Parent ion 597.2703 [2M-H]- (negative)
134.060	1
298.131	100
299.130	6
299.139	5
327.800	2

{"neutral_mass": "299.1382", "formula": "C15H17N5O2", "precursor_ion": "C30H33N10O4-", "smiles": "NC(=O)c1cncc(N2CCN(c3cccc(O)c3)CC2)n1", "instrument": "Bruker timsTOF Pro 2", "collision_energy": "stepped 20/40/60 eV", "ccs": "229.6"}
